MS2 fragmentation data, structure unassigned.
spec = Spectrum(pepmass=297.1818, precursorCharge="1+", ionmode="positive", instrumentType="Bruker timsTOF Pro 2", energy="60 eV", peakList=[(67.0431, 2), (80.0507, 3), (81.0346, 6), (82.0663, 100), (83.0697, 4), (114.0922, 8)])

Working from [M+H]+: M = 297.1818 - 1.0073 = 296.1745 Da.
Only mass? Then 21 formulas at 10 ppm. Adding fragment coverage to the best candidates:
C15H24N2O4 +3.1 ppm, 97%
C13H21FN6O -5.3 ppm, 97%
C8H21FN8O3 +8.3 ppm, 97%
C10H22F2N6O2 -9.1 ppm, 97%
Tied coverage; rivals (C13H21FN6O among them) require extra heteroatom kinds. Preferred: C15H24N2O4, +3.1 ppm, RDBE 5.
Diagnostic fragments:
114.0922 C6H12NO+, loss of C9H13NO3
82.0663 C5H8N+, loss of C10H17NO4
81.0346 C5H5O+, loss of C10H20N2O3
80.0507 C5H6N+, loss of C10H19NO4
The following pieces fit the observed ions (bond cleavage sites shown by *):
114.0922 *C1CC(OC)CN1C
82.0663 *C1CC(*)N(C)C1
81.0346 *Cc1ccco1
80.0507 *C1CC(*)N(C)C1
Answer: C15H24N2O4, COCCN(Cc1ccco1)C(=O)C1CC(OC)CN1C
